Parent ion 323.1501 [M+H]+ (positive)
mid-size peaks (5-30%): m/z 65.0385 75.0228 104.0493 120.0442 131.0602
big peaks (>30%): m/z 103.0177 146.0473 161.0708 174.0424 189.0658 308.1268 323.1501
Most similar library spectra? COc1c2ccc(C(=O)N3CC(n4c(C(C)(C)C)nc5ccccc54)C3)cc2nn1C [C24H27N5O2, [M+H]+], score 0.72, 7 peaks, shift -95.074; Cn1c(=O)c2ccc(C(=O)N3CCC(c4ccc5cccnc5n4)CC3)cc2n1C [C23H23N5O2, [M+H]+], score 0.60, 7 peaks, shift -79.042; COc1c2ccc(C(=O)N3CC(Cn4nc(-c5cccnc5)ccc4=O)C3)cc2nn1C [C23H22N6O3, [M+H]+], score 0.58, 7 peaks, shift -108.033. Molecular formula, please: C18H18N4O2. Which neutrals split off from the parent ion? CH3 (a methyl radical) to 308.1268. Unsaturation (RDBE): 12. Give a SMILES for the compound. COc1c2ccc(C(=O)N3CCCc4cnccc43)cc2nn1C. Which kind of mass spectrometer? Orbitrap ID-X, MSn scans merged into one pseudo-MS2. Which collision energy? NCE 20/30/40/60 merged.
